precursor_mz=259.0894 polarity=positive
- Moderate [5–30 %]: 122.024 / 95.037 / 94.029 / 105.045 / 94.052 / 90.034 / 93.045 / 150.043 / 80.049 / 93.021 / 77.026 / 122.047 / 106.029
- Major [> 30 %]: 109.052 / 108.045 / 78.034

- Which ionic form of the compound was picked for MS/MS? [M+H]+
- Empirical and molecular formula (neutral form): C11H12F2N2O3
- What's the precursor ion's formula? C11H13F2N2O3+
- Proposed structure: COc1ccc(C(=O)N2CC(O)(C(F)F)C2)cn1
- MS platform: Bruker timsTOF Pro 2
- Which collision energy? 60 eV
- CCS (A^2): 155.5
